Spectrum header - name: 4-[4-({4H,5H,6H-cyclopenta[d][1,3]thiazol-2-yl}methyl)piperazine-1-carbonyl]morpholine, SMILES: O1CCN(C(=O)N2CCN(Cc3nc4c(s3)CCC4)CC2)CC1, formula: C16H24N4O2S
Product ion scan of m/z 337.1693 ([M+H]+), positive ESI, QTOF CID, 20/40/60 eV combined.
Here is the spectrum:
│ MZ │ RelativeIntensity │ ion │
│ 97.0118 │ 11 │  │
│ 111.0271 │ 3 │  │
│ 113.0718 │ 3 │ C5H9N2O+ │
│ 114.0557 │ 7 │ C5H8NO2+ │
│ 138.0381 │ 100 │ C7H8NS+ │
│ 200.1401 │ 15 │ C9H18N3O2+ │
│ 212.1400 │ 11 │ C10H18N3O2+ │
│ 250.1020 │ 8 │ C12H16N3OS+ │
│ 337.1697 │ 58 │ C16H25N4O2S+ │
CCS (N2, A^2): 180.3
